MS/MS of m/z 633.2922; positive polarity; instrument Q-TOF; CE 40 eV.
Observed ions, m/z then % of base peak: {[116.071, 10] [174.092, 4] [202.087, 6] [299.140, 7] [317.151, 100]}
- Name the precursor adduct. [2M+H]+
- Which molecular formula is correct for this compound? C17H20N2O4
- Identify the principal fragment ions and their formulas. 317.151 C17H21N2O4+; 299.140 C17H19N2O3+; 202.087 C12H12NO2+; 174.092 C11H12NO+; 116.071 C5H10NO2+
- Connectivity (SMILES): O=C(O)C1CCN(C(=O)Cc2ccc(N3CCCC3=O)cc2)C1
- What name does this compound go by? 1-{2-[4-(2-oxopyrrolidin-1-yl)phenyl]acetyl}pyrrolidine-3-carboxylic acid
